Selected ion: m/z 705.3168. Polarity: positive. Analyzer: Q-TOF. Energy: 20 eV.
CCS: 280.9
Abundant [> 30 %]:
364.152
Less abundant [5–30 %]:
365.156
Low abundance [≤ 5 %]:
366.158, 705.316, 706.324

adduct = [2M+Na]+
formula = C20H23NO4
precursor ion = C40H46N2NaO8+
rdbe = 10
